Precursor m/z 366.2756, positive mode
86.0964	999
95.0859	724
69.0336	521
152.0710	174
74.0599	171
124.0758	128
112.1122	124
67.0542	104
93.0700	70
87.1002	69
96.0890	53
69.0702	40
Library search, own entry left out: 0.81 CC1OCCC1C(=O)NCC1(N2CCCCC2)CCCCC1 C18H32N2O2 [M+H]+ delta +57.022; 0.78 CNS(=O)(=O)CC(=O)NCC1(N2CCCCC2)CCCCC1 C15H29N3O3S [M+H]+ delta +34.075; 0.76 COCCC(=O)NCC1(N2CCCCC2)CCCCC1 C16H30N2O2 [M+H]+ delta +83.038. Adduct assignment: [M+H]+. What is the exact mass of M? 365.2678. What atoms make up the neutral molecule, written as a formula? C20H35N3O3. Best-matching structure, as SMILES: CC(O)C(NC(=O)C1CC1)C(=O)NCC1(N2CCCCC2)CCCCC1. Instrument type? Bruker timsTOF Pro 2. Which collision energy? 60 eV. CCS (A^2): 187.2.
